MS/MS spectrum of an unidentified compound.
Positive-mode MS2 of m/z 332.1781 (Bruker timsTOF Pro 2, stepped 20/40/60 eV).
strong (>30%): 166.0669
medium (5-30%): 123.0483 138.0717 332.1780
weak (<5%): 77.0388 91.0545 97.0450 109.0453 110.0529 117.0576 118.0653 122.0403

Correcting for [M+H]+, the parent compound comes out at 332.1781 - 1.0073 = 331.1708 Da.
Of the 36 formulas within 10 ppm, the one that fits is C18H22FN3O2 (+3.7 ppm, RDBE 9).
Working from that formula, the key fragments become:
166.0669 C9H9FNO+, loss of C9H14N2O
138.0717 C8H9FN+, loss of C10H14N2O2
123.0483 C7H6FN+, loss of C11H17N2O2
109.0453 C7H6F+, loss of C11H17N3O2; fluorobenzyl
91.0545 C7H7+, loss of C11H16FN3O2
Assigned: 4-(dimethylamino)-3-fluoro-N-[(4-methoxy-3,5-dimethylpyridin-2-yl)methyl]benzamide / C18H22FN3O2 / COc1c(C)cnc(CNC(=O)c2ccc(N(C)C)c(F)c2)c1C
